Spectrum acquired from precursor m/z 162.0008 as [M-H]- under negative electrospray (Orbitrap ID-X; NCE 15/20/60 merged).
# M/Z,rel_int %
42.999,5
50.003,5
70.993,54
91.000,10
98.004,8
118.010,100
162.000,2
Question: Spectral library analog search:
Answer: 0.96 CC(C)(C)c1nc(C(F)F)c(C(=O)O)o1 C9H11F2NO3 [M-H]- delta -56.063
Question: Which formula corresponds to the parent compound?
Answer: C5H3F2NO3
Question: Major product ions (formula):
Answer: 118.010 C4H2F2NO-; 98.004 C4HFNO-; 50.003 C3N-
Question: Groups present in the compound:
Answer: carboxylic acid
Question: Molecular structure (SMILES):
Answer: O=C(O)c1ocnc1C(F)F
